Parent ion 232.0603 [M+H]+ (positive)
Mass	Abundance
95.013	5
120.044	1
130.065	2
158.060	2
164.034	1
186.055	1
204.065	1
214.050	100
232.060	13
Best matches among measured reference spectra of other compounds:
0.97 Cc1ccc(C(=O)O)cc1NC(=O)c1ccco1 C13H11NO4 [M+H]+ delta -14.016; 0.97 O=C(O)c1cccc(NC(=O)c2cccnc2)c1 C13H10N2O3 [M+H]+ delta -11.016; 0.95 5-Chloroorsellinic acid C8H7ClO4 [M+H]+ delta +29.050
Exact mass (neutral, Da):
231.0532
Which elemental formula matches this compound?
C12H9NO4
What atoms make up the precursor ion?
C12H10NO4+
Which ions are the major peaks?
214.050 C12H8NO3+; 95.013 C5H3O2+
Compound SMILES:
O=C(O)c1cccc(NC(=O)c2ccco2)c1
Compound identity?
3-(furan-2-amido)benzoic acid
Instrument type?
Orbitrap ID-X
Energy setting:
20% (normalized)
